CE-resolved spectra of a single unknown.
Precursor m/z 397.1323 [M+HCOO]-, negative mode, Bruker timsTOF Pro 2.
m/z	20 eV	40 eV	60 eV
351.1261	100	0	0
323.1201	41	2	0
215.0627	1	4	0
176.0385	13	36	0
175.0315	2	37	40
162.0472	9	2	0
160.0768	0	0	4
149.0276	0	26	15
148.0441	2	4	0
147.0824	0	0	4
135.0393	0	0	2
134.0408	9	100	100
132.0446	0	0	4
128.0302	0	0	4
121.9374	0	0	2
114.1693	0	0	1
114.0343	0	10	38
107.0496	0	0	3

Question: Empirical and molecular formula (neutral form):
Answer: C19H17FN4O2
Question: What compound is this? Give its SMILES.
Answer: Cc1cccc2c1OCCC2NC(=O)c1cn(-c2ccc(F)cc2)nn1
